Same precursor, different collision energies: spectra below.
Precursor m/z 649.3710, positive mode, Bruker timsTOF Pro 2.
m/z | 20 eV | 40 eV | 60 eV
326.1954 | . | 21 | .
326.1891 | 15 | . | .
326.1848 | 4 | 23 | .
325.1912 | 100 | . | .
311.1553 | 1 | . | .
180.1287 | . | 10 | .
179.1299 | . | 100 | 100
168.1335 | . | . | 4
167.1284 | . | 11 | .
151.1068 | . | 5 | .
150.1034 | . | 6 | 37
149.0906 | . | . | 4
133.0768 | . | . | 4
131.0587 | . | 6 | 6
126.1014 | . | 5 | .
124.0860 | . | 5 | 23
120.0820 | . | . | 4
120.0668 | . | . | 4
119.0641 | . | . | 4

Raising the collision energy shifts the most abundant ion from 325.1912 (C16H21N8+) to 179.1299 (C9H15N4+).
ADDUCT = [2M+H]+
FRAGMENTS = 325.1912 C16H21N8+, 179.1299 C9H15N4+, 167.1284 C8H15N4+, 150.1034 C8H12N3+, 124.0860 C6H10N3+
FORMULA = C16H20N8
SMILES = n12nc(CC)nc1CCC(NCc1nnnn1-c1ccccc1)C2
